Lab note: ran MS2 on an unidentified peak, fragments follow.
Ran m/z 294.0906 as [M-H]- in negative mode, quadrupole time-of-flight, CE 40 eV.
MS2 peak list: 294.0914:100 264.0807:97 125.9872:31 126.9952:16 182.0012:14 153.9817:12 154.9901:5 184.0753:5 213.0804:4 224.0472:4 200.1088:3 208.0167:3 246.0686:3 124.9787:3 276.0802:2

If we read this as [M-H]-, the neutral should be 294.0906 + 1.0073 = 295.0979 Da.
Mass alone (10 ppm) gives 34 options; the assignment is C15H18ClNO3, error +1.2 ppm, RDBE 7.
Main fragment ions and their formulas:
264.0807 C14H15ClNO2-, loss of formaldehyde (CH2O)
182.0012 C8H5ClNO2-, loss of C7H12O
153.9817 C7H3ClO2-, loss of C8H14NO
126.9952 C6H4ClO-, loss of C9H13NO2
125.9872 C6H3ClO-, loss of C9H14NO2
Compound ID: rac-2-[(3aR,6aS)-3,3-dimethyl-hexahydro-1H-furo[3,4-b]pyrrole-1-carbonyl]-5-chlorophenol; molecular formula C15H18ClNO3; SMILES c1c(Cl)ccc(C(=O)N2CC(C)(C)C3COCC32)c1O
